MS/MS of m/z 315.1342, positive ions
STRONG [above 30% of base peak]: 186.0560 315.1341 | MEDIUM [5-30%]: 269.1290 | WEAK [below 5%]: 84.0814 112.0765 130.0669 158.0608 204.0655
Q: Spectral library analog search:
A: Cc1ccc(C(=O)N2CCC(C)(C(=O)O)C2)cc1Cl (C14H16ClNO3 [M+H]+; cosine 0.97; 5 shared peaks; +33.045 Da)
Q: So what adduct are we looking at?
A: [M+H]+
Q: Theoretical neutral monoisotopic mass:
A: 314.1267
Q: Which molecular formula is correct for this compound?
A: C17H18N2O4
Q: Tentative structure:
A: Cc1ccc(-c2ocnc2C(=O)N2CCC(C)(C(=O)O)C2)cc1
Q: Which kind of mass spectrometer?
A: Bruker timsTOF Pro 2
Q: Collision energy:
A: 20 eV
Q: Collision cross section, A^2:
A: 170.0
